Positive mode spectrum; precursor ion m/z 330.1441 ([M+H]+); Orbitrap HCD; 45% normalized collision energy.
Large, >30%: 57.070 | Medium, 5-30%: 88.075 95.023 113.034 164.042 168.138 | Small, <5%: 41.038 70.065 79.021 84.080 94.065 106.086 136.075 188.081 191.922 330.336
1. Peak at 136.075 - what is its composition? C8H10NO+
2. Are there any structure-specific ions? 57.070 = butyl cation
3. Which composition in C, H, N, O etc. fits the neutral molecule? C17H19N3O4
4. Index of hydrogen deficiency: 10
5. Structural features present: amide, ketone, benzene ring, pyrazole
6. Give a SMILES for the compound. CC(=O)c1ccc(NC(=O)c2ccn(C(=O)OCC(C)C)n2)cc1
